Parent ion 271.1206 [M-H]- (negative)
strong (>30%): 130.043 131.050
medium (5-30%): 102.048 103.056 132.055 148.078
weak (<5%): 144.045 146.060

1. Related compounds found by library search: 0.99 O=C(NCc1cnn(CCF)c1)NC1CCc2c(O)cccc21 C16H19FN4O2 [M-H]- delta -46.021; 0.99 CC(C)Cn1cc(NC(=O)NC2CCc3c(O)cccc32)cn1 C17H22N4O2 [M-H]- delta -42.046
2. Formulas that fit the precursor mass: C6H18ClFN8O (+1.0 ppm), C14H16N4O2 (+2.0 ppm), C12H21N2O3P (-4.1 ppm), C6H21ClN8S (-7.2 ppm); 19 CHNOPSFCl formulas within 10 ppm
3. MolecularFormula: C14H16N4O2
4. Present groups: phenol, urea, benzene ring, pyrazole
5. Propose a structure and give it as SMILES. Cn1cc(NC(=O)NC2CCc3c(O)cccc32)cn1
6. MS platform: Bruker timsTOF Pro 2
7. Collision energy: 60 eV
8. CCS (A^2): 162.4
